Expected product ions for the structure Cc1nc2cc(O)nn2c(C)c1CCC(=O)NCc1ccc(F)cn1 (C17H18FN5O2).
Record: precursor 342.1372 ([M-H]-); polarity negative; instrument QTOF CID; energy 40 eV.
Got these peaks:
strong (>30%): 190.0997 175.0745 174.0671 [C9H8N3O-] 167.0628 [C8H8FN2O-] 162.0680 151.0322 [C7H4FN2O-] 124.0569
medium (5-30%): 342.1354 [C17H17FN5O2-] 216.0760 [C11H10N3O2-] 151.0372 147.0927 [C9H11N2-] 146.0721 [C8H8N3-] 118.0657 110.0418 [C6H5FN-] 96.0253 [C5H3FN-]
weak (<5%): 161.0570 [C8H7N3O-] 146.0764 145.0506 140.0505 120.0427
